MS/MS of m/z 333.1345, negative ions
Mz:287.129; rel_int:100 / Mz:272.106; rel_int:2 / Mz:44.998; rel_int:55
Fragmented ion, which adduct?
[M+HCOO]-
Q: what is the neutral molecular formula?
C17H20O4
Peak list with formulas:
287.129 C17H19O4-
Canonical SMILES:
COc1ccc(CCC(O)c2cccc(O)c2)cc1OC
Compound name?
(R)-3-(3-(3,4-DIMETHOXYPHENYL)-1-HYDROXYPROPYL)PHENOL
Which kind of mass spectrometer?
Orbitrap ID-X
Energy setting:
20% (normalized)
